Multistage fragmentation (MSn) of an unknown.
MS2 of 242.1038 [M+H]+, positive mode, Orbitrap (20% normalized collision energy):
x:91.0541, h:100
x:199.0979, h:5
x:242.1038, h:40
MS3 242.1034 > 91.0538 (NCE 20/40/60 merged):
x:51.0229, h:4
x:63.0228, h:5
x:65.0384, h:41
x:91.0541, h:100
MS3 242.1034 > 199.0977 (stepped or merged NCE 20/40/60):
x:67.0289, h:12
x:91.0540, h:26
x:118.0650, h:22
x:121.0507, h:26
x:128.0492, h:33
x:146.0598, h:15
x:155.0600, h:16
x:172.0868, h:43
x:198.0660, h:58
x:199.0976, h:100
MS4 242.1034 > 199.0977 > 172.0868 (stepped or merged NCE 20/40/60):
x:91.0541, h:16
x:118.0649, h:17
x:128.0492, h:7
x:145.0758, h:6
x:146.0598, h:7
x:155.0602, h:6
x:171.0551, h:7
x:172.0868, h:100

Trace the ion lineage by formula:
C12H12N5O+ -(C5H5N5O)-> C7H7+
C12H12N5O+ -(CHNO)-> C11H11N4+ -(CHN)-> C10H10N3+
{"formula": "C12H11N5O", "class": "Purines and purine derivatives", "name": "o6-benzylguanine", "smiles": "Nc1nc(OCc2ccccc2)c2[nH]cnc2n1"}
